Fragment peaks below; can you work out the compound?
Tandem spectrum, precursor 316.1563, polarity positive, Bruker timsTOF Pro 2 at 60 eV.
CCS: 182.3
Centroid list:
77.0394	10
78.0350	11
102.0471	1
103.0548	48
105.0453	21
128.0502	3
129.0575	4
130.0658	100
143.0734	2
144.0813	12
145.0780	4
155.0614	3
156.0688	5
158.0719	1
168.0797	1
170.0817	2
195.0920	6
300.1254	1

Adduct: [M+H]+
Diagnostic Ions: 77.0394 = phenyl
Formula: C19H17N5
Rdbe: 14
Smiles: Cc1cc(Nc2ccc3[nH]c(C)cc3c2)nc(-c2ccccn2)n1
Name: 2-methyl-N-[6-methyl-2-(pyridin-2-yl)pyrimidin-4-yl]-1H-indol-5-amine
